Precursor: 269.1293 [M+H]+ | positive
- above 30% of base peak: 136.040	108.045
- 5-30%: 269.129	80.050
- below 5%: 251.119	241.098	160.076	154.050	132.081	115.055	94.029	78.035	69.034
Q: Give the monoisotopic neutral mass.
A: 268.1212
Q: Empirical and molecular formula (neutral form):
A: C16H16N2O2
Q: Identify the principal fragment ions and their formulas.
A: 136.040 C7H6NO2+, 108.045 C6H6NO+, 80.050 C5H6N+
Q: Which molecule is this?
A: 5-cyclopropyl-N-(2,3-dihydro-1H-inden-5-yl)-1,3-oxazole-4-carboxamide
Q: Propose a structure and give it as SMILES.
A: O=C(Nc1ccc2c(c1)CCC2)c1ncoc1C1CC1
Q: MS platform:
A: Bruker timsTOF Pro 2
Q: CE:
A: 20/40/60 eV combined
Q: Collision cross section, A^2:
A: 166.5
